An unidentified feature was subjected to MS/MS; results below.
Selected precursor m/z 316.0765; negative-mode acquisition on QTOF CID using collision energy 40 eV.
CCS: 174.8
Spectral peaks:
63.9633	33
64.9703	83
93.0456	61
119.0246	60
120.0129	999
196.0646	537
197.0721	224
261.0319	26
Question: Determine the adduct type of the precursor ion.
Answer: [M-H]-
Question: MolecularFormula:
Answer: C15H15N3O3S
Question: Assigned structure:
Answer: C=CCNS(=O)(=O)c1cccc(C(=O)Nc2ccncc2)c1
